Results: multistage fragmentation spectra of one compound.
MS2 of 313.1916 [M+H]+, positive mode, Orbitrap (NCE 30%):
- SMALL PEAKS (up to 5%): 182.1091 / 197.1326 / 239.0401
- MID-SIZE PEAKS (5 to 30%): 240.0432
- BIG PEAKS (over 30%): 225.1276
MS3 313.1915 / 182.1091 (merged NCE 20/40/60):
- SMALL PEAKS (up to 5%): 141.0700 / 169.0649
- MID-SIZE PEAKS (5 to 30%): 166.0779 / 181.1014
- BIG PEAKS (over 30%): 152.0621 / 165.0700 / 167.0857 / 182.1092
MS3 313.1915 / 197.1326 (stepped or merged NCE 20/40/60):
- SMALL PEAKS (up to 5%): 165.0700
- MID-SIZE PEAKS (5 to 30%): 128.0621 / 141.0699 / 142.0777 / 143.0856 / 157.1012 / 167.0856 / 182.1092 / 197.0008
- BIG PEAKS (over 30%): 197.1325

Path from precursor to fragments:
C19H25N2O2+, minus C5H11N2O2 gives C14H14+
C19H25N2O2+, minus C4H8N2O2 gives C15H17+
Give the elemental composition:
C19H24N2O2
Structure, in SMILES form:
Cc1cc(C)cc(Oc2ccc(CNC(=O)C(C)N)cc2C)c1
